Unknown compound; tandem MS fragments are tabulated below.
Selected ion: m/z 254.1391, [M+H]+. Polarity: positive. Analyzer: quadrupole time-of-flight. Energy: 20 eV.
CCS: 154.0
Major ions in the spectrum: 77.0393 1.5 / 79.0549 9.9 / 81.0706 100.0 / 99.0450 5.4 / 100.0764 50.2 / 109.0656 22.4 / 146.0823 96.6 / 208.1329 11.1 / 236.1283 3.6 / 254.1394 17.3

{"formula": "C13H19NO4", "smiles": "O=C(NC1(C(=O)O)CCOCC1)C1CC=CCC1", "name": "4-(cyclohex-3-ene-1-amido)oxane-4-carboxylic acid"}
